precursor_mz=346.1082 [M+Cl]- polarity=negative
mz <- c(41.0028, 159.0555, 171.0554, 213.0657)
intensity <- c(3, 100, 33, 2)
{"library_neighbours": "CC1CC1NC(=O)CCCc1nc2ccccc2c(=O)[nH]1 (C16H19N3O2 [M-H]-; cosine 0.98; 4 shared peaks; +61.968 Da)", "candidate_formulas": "C8H19ClFN9O (+0.9 ppm), C11H20F3N5S (-1.1 ppm), C16H17N5O2 (+1.8 ppm), C12H22FNO7 (+2.5 ppm); 14 CHNOPSFCl formulas within 5 ppm", "formula": "C16H17N5O2", "precursor_ion": "C16H17ClN5O2-", "fragments": "41.0028 C2HO-", "smiles": "Cn1cc(NC(=O)CCCc2nc(=O)c3ccccc3[nH]2)cn1", "instrument": "Orbitrap ID-X", "collision_energy": "60% (normalized)"}
